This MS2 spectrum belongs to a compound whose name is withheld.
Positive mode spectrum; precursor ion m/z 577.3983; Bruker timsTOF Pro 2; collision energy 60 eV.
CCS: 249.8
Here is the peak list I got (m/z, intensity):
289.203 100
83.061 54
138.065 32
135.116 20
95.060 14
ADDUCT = [2M+H]+
FORMULA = C16H24N4O
SMILES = Cn1cc(CNC(=O)NC23CC4CC(CC(C4)C2)C3)cn1
NAME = 1-(adamantan-1-yl)-3-[(1-methyl-1H-pyrazol-4-yl)methyl]urea
